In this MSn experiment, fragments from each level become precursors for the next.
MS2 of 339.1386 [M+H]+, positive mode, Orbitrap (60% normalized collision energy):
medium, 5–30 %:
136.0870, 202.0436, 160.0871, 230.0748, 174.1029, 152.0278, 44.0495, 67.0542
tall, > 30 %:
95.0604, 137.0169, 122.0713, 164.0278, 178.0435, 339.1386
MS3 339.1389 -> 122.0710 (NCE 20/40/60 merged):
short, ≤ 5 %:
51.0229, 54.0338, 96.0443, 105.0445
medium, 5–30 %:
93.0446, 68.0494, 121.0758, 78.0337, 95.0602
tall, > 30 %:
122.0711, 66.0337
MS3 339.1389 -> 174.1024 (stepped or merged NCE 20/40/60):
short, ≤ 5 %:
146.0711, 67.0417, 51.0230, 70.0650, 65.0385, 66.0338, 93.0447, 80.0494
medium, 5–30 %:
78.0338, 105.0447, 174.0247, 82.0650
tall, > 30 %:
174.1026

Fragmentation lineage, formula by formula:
C17H19N6S+ -(C11H11N3S)-> C6H8N3+
C17H19N6S+ -(C7H7N3S)-> C10H12N3+
{"formula": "C17H18N6S", "smiles": "Cc1cncnc1N1CC2CN(c3nc4cnccc4s3)CC2C1"}
